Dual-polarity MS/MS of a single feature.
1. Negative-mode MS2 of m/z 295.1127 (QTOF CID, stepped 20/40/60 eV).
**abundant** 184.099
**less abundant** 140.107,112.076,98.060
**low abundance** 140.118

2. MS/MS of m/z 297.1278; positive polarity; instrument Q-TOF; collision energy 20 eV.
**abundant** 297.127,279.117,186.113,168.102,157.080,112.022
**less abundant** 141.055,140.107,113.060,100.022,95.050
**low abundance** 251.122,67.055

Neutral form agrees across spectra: 296.1200 from 295.1127 as [M-H]-; 296.1205 from 297.1278 as [M+H]+.
1. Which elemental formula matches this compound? C14H20N2O3S
2. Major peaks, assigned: from the [M-H]- precursor, 140.118 C9H16O-, 140.107 C8H14NO-, 112.076 C6H10NO-, 98.060 C5H8NO-
3. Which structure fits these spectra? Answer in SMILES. CCN(CCc1nccs1)C(=O)C1CCC(C(=O)O)C1
4. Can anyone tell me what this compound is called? rac-(1R,3S)-3-{ethyl[2-(1,3-thiazol-2-yl)ethyl]carbamoyl}cyclopentane-1-carboxylic acid
